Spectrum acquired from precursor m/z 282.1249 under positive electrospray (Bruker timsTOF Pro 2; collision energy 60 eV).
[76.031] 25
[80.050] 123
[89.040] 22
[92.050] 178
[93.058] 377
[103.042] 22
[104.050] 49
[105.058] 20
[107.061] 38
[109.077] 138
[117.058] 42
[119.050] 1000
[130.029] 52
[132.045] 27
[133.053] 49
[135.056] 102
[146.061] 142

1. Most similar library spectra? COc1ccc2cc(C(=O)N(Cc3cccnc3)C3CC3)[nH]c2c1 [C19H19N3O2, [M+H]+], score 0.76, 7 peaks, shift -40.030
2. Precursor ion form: [M+H]+
3. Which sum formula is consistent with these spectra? C16H15N3O2
4. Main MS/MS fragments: 146.061 C9H8NO+, 135.056 C7H7N2O+, 133.053 C8H7NO+, 130.029 C8H4NO+, 109.077 C6H9N2+, 93.058 C6H7N+, 92.050 C6H6N+, 80.050 C5H6N+
5. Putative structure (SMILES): COc1ccc2cc(C(=O)NCc3cccnc3)[nH]c2c1
